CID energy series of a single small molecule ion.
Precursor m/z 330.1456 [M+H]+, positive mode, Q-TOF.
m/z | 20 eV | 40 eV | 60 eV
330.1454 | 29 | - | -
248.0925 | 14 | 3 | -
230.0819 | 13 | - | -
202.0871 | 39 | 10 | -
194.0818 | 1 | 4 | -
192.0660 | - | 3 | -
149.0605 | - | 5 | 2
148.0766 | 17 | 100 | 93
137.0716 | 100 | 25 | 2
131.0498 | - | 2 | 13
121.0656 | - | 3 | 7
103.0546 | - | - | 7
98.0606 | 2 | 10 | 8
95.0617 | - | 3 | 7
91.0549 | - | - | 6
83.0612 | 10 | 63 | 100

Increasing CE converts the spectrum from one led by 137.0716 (C7H9N2O+) to one led by 83.0612 (C4H7N2+).
FORMULA	C17H19N3O4
SMILES	Cc1cnn(CCC(=O)N2CCOc3ccccc3C2C(=O)O)c1
